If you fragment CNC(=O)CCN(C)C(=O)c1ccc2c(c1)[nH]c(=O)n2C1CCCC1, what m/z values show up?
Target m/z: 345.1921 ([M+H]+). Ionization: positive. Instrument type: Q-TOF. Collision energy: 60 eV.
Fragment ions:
peak_mz,Rel. Int.,assignment
78.034,3,
105.045,42,C6H5N2+
133.040,100,C7H5N2O+
161.035,73,C8H5N2O2+
Ion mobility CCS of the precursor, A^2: 191.9
